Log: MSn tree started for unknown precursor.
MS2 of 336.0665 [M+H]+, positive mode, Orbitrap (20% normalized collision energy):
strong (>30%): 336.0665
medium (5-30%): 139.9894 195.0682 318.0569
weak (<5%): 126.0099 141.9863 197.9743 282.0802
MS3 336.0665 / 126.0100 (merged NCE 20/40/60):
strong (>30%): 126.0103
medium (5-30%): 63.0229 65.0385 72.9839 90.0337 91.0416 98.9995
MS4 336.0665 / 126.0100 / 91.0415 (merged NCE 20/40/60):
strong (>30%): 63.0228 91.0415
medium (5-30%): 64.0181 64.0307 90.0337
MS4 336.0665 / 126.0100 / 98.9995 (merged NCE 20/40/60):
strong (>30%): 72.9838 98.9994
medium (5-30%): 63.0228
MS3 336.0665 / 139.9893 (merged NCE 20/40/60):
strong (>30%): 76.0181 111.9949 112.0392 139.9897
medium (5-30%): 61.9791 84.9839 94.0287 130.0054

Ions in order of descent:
C16H16Cl2N3O+, minus C10H11ClN2O gives C6H5ClN+, minus Cl gives C6H5N+
C16H16Cl2N3O+, minus C10H11ClN2O gives C6H5ClN+, minus CHN gives C5H4Cl+
C16H16Cl2N3O+, minus C10H13ClN2 gives C6H3ClNO+
Q: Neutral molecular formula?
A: C16H15Cl2N3O
Q: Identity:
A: 2-chloro-N-[3-chloro-2-(1-pyrrolidinyl)phenyl]nicotinamide
Q: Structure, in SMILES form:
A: O=C(Nc1cccc(Cl)c1N1CCCC1)c1cccnc1Cl
